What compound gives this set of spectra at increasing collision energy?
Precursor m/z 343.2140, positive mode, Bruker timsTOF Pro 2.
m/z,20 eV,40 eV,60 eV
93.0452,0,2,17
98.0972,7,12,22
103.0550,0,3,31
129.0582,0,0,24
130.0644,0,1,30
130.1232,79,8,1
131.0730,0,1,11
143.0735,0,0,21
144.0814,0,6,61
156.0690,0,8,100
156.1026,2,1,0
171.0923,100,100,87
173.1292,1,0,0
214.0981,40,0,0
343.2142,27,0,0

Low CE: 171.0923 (C11H11N2+) most intense. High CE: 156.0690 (C10H8N2+) most intense.
ADDUCT: [M+H]+
FORMULA: C19H26N4O2
SMILES: COC1CN(C(=O)NC(C)c2ccccc2-n2cccn2)CCC1C
